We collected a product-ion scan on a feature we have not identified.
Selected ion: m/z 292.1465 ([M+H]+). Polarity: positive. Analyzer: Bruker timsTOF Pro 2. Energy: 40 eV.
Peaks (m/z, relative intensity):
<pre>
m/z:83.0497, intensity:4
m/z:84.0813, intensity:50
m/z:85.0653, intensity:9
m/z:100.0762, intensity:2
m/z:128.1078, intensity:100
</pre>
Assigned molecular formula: C15H18FN3O2. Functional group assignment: tertiary amine, benzene ring, aryl fluoride. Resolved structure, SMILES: CN(Cc1nc(-c2ccccc2F)no1)CC1CCCO1. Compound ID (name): {[3-(2-fluorophenyl)-1,2,4-oxadiazol-5-yl]methyl}(methyl){[(2S)-oxolan-2-yl]methyl}amine.
